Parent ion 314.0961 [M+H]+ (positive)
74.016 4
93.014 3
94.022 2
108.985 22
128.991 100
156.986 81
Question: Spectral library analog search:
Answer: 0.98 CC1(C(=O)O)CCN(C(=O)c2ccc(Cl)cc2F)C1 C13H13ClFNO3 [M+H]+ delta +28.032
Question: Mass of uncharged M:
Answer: 313.0881
Question: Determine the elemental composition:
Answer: C15H17ClFNO3
Question: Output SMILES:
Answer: O=C(O)CCC1CCCCN1C(=O)c1ccc(Cl)cc1F
Question: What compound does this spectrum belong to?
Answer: 3-[1-(4-chloro-2-fluorobenzoyl)piperidin-2-yl]propanoic acid
Question: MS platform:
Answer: Bruker timsTOF Pro 2
Question: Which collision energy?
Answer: 60 eV
Question: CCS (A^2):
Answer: 165.6
